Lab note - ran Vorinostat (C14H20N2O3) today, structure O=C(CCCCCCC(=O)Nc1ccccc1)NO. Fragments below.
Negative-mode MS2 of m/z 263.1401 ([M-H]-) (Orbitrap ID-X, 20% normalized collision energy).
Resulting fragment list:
m/z 41.998 intensiteit 0.17
m/z 92.050 intensiteit 0.05
m/z 96.045 intensiteit 0.03
m/z 111.081 intensiteit 0.44
m/z 126.092 intensiteit 0.14
m/z 133.040 intensiteit 0.02
m/z 219.149 intensiteit 0.03
m/z 263.139 intensiteit 1.00
